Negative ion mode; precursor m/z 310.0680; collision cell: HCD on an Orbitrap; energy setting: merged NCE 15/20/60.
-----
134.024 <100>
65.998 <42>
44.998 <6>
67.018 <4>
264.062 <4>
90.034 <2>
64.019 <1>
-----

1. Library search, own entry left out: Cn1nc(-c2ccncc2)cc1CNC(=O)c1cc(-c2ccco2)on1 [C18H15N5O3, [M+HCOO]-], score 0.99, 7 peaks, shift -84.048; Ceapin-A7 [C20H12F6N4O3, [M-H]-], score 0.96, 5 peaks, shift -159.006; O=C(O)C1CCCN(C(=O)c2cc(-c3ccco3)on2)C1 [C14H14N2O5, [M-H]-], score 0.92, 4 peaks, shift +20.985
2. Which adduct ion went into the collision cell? [M+HCOO]-
3. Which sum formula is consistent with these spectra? C11H11N3O5
4. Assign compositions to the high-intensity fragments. 264.062 C11H10N3O5-; 134.024 C7H4NO2-; 67.018 C4H3O-; 65.998 C3NO-
5. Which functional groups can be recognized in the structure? amide, alcohol, furan
6. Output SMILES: NC(=O)C(O)CNC(=O)c1cc(-c2ccco2)on1
